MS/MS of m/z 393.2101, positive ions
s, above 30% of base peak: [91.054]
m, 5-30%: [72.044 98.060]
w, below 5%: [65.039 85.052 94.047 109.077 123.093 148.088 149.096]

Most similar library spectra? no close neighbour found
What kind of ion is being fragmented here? [M+H]+
What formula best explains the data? C20H26F2N4O2
Which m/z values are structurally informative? 91.054 = benzyl/tropylium
Please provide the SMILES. Cc1nn(Cc2ccccc2)c(C)c1C1COCCN1CC(=O)NCC(F)F
MS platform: Bruker timsTOF Pro 2
Energy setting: 60 eV
CCS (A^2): 188.1
